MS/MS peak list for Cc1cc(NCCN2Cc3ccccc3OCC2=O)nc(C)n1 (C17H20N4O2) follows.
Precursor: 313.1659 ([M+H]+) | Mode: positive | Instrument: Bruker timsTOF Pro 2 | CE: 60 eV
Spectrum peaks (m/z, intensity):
77.039	25	C6H5+
91.055	100	C7H7+
103.055	8	C8H7+
105.034	19	C7H5O+
105.070	12	C8H9+
119.050	92	C8H7O+
121.065	9	C8H9O+
124.087	15	C6H10N3+
131.050	13	C9H7O+
146.061	9	C9H8NO+
147.044	10	C9H7O2+
160.076	16	C10H10NO+
162.092	8	C10H12NO+
172.076	22	C11H10NO+
188.071	14	C11H10NO2+
190.086	12	C11H12NO2+
